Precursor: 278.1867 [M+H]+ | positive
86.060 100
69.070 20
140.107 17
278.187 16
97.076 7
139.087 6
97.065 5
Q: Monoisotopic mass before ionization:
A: 277.1790
Q: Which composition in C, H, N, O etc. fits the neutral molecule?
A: C15H23N3O2
Q: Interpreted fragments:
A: 140.107 C8H14NO+, 86.060 C4H8NO+, 69.070 C5H9+
Q: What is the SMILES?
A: Cc1n[nH]c(C)c1C1COCCN1C(=O)C1CCCC1
Q: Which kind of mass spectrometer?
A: Orbitrap ID-X
Q: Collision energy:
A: NCE 30
